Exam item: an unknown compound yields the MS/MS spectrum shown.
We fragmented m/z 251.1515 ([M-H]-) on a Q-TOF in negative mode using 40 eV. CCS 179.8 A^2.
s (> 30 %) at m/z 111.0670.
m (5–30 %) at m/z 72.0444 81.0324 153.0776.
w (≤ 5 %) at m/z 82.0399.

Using [M-H]-, the arithmetic 251.1515 + 1.0073 gives 252.1588 Da for M.
A 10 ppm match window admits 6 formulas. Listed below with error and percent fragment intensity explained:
C12H20N4O2 +0.6 ppm, 100%
C9H21FN4O3 -3.9 ppm, 19%
C7H21ClN8 +4.0 ppm, 14%
C10H25N2O3P -6.0 ppm, 91%
C11H25ClN2O2 -6.7 ppm, 14%
Unlike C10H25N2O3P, C12H20N4O2 can explain m/z 82.0399, namely as C3H4N3-.
Formula C12H20N4O2 matches the most product ion signal (+0.6 ppm, 5 rings plus double bonds).
My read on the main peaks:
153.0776 C6H9N4O-, loss of C6H10O
111.0670 C4H7N4-, loss of C8H12O2
72.0444 C3H6NO-, loss of C9H13N3O
Q: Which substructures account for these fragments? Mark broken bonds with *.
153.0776 *CC(=O)N(C)Cc1nnc[nH]1
111.0670 *N(C)Cc1nnc[nH]1
Annotated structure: 2-(1-hydroxycyclohexyl)-N-methyl-N-[(4H-1,2,4-triazol-3-yl)methyl]acetamide (C12H20N4O2), CN(Cc1nnc[nH]1)C(=O)CC1(O)CCCCC1
